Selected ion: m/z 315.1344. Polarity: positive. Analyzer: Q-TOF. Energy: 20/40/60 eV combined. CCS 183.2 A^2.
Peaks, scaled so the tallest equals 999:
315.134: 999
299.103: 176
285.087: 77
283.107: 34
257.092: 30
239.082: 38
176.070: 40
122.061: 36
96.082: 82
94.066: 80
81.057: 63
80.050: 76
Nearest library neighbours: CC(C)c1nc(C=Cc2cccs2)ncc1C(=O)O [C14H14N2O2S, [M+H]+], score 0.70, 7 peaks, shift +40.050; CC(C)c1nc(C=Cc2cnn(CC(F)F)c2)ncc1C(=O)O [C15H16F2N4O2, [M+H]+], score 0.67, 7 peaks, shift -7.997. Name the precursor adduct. [M+H]+. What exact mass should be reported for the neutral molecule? 314.1267. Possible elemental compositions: C10H24ClN4O3P (-1.1 ppm), C17H18N2O4 (+1.5 ppm), C9H22N4O6S (+3.6 ppm), C12H27ClN2OS2 (+5.7 ppm), C7H20Cl2N10 (+6.9 ppm); 47 CHNOPSFCl formulas within 10 ppm. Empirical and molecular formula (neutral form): C17H18N2O4. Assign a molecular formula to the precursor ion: C17H19N2O4+. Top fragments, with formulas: 299.103 C16H15N2O4+; 285.087 C15H13N2O4+; 283.107 C16H15N2O3+; 239.082 C14H11N2O2+; 176.070 C10H10NO2+. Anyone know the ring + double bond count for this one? 10. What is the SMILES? c1cc(OC)c(O)cc1C=Cc1ncc(C(=O)O)c(C(C)C)n1.
